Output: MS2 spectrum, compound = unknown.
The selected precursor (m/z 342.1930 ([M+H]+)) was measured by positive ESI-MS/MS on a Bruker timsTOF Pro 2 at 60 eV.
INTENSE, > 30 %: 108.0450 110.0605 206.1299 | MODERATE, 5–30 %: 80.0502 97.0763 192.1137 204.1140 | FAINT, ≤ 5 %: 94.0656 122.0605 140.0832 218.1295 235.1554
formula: C18H23N5O2
smiles: Cc1c[nH]cc1C(=O)N1CCC(c2cc(O)nc(N3CCCC3)n2)C1
